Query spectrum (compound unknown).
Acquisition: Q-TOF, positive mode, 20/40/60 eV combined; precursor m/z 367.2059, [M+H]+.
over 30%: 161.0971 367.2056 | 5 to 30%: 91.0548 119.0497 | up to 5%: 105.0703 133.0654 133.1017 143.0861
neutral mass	366.1977
precursor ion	C19H31N2O3S+
fragments	161.0971 C11H13O+; 119.0497 C8H7O+; 105.0703 C8H9+; 91.0548 C7H7+
diagnostic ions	91.0548 = benzyl/tropylium
formula	C19H30N2O3S
rdbe	6
groups	tertiary amine; sulfonamide; benzene ring; piperidine
smiles	CCCS(=O)(=O)NC1CCN(Cc2cccc3c2OC(C)(C)C3)CC1
